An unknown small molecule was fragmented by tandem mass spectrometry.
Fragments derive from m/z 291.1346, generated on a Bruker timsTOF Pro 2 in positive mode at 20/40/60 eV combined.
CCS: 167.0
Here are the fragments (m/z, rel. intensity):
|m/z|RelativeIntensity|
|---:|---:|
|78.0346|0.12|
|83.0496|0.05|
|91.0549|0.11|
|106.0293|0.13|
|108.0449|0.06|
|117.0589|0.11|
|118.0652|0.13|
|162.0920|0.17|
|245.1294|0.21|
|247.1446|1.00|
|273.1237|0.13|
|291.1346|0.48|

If [M+H]+ is correct, the neutral compound is 291.1346 - 1.0073 = 290.1273 Da.
10 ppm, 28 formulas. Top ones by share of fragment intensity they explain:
C8H18N8O2S -0.1 ppm, 81%
C15H18N2O4 +2.3 ppm, 95%
C9H19N6O3P +5.9 ppm, 95%
C8H15FN8O3 +7.6 ppm, 90%
Candidate C15H18N2O4 preferred (+2.3 ppm, RDBE 8); candidates such as C9H19N6O3P achieve the same coverage only with more heteroatom kinds.
Fragment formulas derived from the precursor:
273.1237 C15H17N2O3+, loss of water (H2O)
247.1446 C14H19N2O2+, loss of carbon dioxide (CO2)
245.1294 C14H17N2O2+, loss of formic acid (or H2O + CO) (CH2O2)
118.0652 C8H8N+, loss of C7H11NO4
117.0589 C8H7N+, loss of C7H12NO4
108.0449 C6H6NO+, loss of C9H13NO3
106.0293 C6H4NO+, loss of C9H15NO3
91.0549 C7H7+, loss of C8H12N2O4
78.0346 C5H4N+, loss of C10H15NO4
Substructures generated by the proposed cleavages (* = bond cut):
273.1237 *C(=O)c1cc(C(=O)N(CC2CCOC2)C2CC2)ccn1
247.1446 *c1cc(C(=O)N(CC2CCOC2)C2CC2)ccn1
245.1294 *c1cc(C(=O)N(CC2CCOC2)C2CC2)ccn1
78.0346 *c1ccnc(*)c1
The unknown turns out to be 4-{cyclopropyl[(oxolan-3-yl)methyl]carbamoyl}pyridine-2-carboxylic acid; its formula is C15H18N2O4 and its SMILES is O=C(O)c1cc(C(=O)N(CC2CCOC2)C2CC2)ccn1.
